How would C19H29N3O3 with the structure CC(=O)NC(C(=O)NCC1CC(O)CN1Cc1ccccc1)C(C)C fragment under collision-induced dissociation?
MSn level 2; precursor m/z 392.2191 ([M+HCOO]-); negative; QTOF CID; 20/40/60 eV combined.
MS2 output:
+++ (above 30% of base peak): 346.2146 [C19H28N3O3-]
++ (5-30%): 304.2043 [C17H26N3O2-],286.1937 [C17H24N3O-]
+ (below 5%): 115.0876 [C5H11N2O-],328.2035 [C19H26N3O2-],155.1191 [C8H15N2O-]
CCS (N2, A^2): 193.1
